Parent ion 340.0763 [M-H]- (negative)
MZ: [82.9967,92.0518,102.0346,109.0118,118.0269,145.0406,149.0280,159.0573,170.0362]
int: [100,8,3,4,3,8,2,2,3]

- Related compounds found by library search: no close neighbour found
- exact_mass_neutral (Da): 341.0834
- What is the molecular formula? C17H15N3O3S
- Any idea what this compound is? 5-methyl-N-[2-(methylcarbamoyl)phenyl]-2-(thiophen-2-yl)-1,3-oxazole-4-carboxamide
- Write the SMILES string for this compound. CNC(=O)c1ccccc1NC(=O)c1nc(-c2cccs2)oc1C
- Which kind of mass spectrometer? Bruker timsTOF Pro 2
- Energy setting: 60 eV
- Collision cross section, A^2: 182.2
